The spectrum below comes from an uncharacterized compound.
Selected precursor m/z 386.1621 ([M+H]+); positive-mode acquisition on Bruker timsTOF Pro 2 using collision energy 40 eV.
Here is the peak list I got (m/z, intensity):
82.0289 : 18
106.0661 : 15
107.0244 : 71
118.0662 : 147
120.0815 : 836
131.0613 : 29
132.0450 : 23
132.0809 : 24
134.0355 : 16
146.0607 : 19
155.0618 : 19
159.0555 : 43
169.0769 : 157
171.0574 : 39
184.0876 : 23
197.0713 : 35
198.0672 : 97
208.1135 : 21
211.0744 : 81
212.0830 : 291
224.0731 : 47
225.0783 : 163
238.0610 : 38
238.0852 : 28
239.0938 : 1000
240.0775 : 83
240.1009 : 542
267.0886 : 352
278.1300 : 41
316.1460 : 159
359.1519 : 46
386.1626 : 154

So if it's [M+H]+, the molecule itself is 386.1621 - 1.0073 = 385.1548 Da.
Formula: C22H19N5O2, +2.5 ppm, RDBE 16 (one of 87 candidates at 10 ppm).
Candidate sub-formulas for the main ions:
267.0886 C14H11N4O2+, loss of C8H9N
239.0938 C13H11N4O+, loss of C9H9NO
225.0783 C12H9N4O+, loss of C10H11NO
120.0815 C8H10N+, loss of C14H10N4O2
118.0662 C8H8N+, loss of C14H12N4O2
Fragments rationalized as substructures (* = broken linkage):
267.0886 *C(=O)Cc1ccc(Nc2ncnc3onc(C)c23)cc1
239.0938 *Cc1ccc(Nc2ncnc3onc(C)c23)cc1
225.0783 *c1ccc(Nc2ncnc3onc(C)c23)cc1
120.0815 *N1CCc2ccccc21
All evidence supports C22H19N5O2 with the connectivity Cc1noc2ncnc(Nc3ccc(CC(=O)N4CCc5ccccc54)cc3)c12.
